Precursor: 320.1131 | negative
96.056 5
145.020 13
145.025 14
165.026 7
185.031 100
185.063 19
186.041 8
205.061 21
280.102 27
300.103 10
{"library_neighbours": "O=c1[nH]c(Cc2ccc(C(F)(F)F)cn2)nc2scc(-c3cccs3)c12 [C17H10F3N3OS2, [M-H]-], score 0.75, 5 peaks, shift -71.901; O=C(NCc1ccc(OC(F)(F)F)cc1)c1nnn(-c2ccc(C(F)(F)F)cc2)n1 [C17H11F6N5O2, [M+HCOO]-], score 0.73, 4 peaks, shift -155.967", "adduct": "[M-H]-", "formula": "C15H14F3N5", "precursor_ion": "C15H13F3N5-", "fragments": "300.103 C15H12F2N5-; 186.041 C8H5F3N2-; 185.031 C8H4F3N2-; 165.026 C8H3F2N2-; 145.025 C7H4F3-; 145.020 C8H2FN2-; 96.056 C4H6N3-", "groups": "aniline nitrogen; nitrile; benzene ring; trifluoromethyl", "smiles": "Cc1nc2n(n1)CC(Nc1ccc(C(F)(F)F)c(C#N)c1)CC2", "instrument": "Bruker timsTOF Pro 2", "collision_energy": "40 eV", "ccs": "170.1"}
